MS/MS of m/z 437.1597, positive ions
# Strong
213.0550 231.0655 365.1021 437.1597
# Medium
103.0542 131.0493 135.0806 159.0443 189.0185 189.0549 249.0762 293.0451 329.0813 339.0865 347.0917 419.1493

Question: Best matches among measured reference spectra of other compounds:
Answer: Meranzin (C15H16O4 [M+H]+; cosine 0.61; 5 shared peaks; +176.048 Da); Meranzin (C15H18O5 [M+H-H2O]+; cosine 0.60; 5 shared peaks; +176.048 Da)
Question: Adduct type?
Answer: [M+H]+
Question: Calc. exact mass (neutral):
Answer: 436.1522
Question: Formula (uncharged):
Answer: C25H24O7
Question: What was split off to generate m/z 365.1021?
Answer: C4H8O
Question: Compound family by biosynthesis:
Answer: Shikimates and Phenylpropanoids > Isoflavonoids
Question: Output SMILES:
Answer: CC(C)=CCc1c2c(c(O)c3c1OC1Oc4cc(O)ccc4C1(O)C3=O)C=CC(C)(C)O2
Question: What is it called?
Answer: Erysenegalensein J
Question: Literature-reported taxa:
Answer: Erythrina senegalensis
Question: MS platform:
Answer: Orbitrap ID-X, MSn scans merged into one pseudo-MS2
Question: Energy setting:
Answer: merged NCE 20/40/45/60
